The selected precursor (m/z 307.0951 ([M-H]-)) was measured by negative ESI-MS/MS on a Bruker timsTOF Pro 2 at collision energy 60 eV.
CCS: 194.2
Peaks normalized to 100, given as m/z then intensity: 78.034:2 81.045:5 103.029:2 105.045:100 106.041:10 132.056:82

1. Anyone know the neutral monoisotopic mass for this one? 308.1022
2. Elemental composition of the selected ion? C15H11N6O2-
3. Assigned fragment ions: 132.056 C7H6N3-
4. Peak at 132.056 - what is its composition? C7H6N3-
5. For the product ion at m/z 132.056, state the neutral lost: C8H5N3O2
6. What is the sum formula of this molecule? C15H12N6O2
7. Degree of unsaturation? 13
8. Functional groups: ester; benzene ring; pyridine; imidazole
9. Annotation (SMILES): Cn1cnc2cc(C(=O)OCc3ccc4[nH]nnc4c3)cnc21
